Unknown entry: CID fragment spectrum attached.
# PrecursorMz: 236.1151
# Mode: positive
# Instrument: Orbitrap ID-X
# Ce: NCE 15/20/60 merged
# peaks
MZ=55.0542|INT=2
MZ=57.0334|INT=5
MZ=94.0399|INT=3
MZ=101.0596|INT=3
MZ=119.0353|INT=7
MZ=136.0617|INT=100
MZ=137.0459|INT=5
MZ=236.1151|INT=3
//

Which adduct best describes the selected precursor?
[M+H]+
Formula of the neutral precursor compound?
C10H13N5O2
Can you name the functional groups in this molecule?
alcohol, aniline nitrogen, imidazole, pyrimidine
SMILES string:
CC1OC(n2cnc3c(N)ncnc32)CC1O
Can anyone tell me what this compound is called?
2',5'-Dideoxyadenosine
